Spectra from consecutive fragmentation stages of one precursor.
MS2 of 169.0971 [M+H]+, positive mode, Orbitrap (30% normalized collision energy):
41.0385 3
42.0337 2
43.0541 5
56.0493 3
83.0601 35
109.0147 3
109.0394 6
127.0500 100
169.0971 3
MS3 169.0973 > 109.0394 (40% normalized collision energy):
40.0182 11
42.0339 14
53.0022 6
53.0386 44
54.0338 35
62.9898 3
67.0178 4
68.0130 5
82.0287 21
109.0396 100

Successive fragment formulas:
C8H13N2O2+ -(C3H8O)-> C5H5N2O+
Q: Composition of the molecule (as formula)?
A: C8H12N2O2
Q: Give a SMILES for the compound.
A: Cc1nn(C(C)C)cc1C(=O)O
